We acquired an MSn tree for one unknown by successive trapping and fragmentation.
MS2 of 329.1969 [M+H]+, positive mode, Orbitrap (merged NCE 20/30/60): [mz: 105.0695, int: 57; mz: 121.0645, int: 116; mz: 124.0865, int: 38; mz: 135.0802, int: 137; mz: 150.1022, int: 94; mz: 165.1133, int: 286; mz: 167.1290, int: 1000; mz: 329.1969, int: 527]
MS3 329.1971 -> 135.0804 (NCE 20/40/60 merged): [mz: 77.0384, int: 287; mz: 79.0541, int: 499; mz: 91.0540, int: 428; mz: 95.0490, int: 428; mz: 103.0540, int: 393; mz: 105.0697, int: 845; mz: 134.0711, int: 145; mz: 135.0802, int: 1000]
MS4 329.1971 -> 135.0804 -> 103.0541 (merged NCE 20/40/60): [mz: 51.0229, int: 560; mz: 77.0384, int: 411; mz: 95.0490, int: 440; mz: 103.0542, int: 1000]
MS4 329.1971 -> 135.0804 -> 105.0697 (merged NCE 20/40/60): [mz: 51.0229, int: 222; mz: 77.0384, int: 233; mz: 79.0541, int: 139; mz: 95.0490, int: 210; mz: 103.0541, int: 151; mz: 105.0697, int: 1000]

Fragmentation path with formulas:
C18H25N4O2+ -(C9H14N4O)-> C9H11O+ -(CH4O)-> C8H7+
C18H25N4O2+ -(C9H14N4O)-> C9H11O+ -(CH2O)-> C8H9+
FORMULA: C18H24N4O2
NAME: 3-(3-METHOXYPHENYL)-1-[4-(5-METHYL-4H-1,2,4-TRIAZOL-3-YL)PIPERIDIN-1-YL]PROPAN-1-ONE
SMILES: COc1cccc(CCC(=O)N2CCC(c3n[nH]c(C)n3)CC2)c1
